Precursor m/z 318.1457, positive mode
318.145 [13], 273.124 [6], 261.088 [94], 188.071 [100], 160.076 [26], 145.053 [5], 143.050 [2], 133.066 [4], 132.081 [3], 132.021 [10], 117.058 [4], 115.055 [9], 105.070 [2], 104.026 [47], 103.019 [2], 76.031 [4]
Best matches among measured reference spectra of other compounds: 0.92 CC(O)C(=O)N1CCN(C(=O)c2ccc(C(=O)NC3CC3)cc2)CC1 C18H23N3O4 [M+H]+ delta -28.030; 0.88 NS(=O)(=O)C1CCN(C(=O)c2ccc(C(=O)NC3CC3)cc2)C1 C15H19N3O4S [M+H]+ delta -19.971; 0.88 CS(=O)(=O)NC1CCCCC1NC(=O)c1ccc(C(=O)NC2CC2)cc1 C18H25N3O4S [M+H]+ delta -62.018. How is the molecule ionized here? [M+H]+. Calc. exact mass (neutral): 317.1376. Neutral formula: C16H19N3O4. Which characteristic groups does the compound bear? amide; benzene ring; morpholine. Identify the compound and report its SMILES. NC(=O)C1CN(C(=O)c2ccc(C(=O)NC3CC3)cc2)CCO1. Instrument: Bruker timsTOF Pro 2. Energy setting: 20/40/60 eV combined. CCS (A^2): 180.8.
